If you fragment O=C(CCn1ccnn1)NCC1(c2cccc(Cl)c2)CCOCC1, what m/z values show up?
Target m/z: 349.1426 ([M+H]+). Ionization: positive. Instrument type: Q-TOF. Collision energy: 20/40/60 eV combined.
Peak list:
72.046, Intensität 10; 115.055, Intensität 5
125.016, Intensität 92; 127.055, Intensität 12
128.063, Intensität 20; 129.071, Intensität 18
130.078, Intensität 9; 139.032, Intensität 6
141.071, Intensität 7; 144.094, Intensität 7
149.016, Intensität 5; 156.094, Intensität 9
163.032, Intensität 39; 165.048, Intensität 17
179.063, Intensität 10; 191.063, Intensität 26
209.074, Intensität 11; 280.111, Intensität 74
321.137, Intensität 13; 349.144, Intensität 100
